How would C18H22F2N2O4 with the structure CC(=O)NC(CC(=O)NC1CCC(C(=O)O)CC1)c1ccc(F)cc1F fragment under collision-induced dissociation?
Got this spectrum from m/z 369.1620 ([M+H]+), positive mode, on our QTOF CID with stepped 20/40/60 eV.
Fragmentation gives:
142.047, 100; 167.031, 64; 226.068, 53; 81.071, 43; 184.057, 42; 369.163, 34; 144.103, 32; 127.076, 27;
139.036, 23; 109.066, 15; 310.126, 10; 152.071, 10; 170.082, 9; 79.055, 6; 119.030, 6; 327.152, 5;
141.052, 4; 126.092, 3; 115.036, 3; 292.115, 2
Ion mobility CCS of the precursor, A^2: 188.1
